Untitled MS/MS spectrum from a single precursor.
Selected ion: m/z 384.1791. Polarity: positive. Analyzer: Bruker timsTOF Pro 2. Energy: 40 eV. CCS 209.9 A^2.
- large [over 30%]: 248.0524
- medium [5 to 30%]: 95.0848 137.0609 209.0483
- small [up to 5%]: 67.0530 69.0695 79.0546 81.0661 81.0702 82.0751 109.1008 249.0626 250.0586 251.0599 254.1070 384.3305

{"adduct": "[M+Na]+", "neutral_mass": "361.1889", "precursor_ion": "C20H27NNaO5+", "fragments": "248.0524 C10H11NNaO5+, 209.0483 C13H7NO2+, 137.0609 C8H9O2+, 95.0848 C7H11+, 81.0702 C6H9+, 79.0546 C6H7+", "formula": "C20H27NO5", "smiles": "COc1cc(C(=O)OC2CC3CC(C2C)C3(C)C)ccc1OCC(N)=O"}
